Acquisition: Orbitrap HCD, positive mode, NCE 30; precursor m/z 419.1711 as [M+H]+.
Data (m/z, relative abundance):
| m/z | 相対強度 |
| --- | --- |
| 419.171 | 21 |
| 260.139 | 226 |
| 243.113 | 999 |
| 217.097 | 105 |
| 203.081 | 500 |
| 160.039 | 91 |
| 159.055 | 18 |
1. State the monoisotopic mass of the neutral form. 418.1641
2. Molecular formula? C23H22N4O4
3. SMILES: CCOc1ccc(-c2ccc(=O)n(CCNC(=O)Cc3noc4ccccc34)n2)cc1
